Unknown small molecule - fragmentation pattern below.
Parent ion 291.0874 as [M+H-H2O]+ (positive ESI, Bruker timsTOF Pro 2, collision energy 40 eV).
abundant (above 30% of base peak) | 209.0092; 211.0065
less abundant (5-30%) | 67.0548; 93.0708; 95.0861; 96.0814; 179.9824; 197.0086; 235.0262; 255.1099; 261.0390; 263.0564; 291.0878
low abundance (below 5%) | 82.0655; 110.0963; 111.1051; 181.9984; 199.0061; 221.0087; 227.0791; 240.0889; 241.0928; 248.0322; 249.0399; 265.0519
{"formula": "C13H16ClF3N2O", "smiles": "CC(C)(O)C1CCCN1c1ncc(C(F)(F)F)cc1Cl"}
